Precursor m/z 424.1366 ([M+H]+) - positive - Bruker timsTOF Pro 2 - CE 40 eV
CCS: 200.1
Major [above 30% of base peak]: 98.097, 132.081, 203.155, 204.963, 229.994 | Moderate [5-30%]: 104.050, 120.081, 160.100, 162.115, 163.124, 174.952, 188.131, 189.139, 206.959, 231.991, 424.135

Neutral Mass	423.1286
Precursor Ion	C19H26N3O4S2+
Fragments	229.994 C8H8NO3S2+; 204.963 C6H5O4S2+; 203.155 C13H19N2+
Formula	C19H25N3O4S2
Smiles	COC(=O)c1sccc1S(=O)(=O)NCC(C)N1CCN(c2ccccc2)CC1
